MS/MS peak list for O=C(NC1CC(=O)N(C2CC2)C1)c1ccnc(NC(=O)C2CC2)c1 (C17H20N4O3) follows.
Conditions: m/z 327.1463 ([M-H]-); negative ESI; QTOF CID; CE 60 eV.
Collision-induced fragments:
m/z 84.046 (38.6) [C4H6NO-] m/z 91.031 (5.3) [C5H3N2-] m/z 93.046 (100.0) [C5H5N2-] m/z 94.030 (4.2) [C5H4NO-] m/z 109.042 (3.3) [C5H5N2O-] m/z 118.041 (13.4) [C6H4N3-] m/z 119.025 (9.6) [C6H3N2O-] m/z 133.040 (2.1) [C7H5N2O-] m/z 159.055 (4.3) [C9H7N2O-] m/z 161.072 (12.5) [C9H9N2O-]
CCS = 187.3
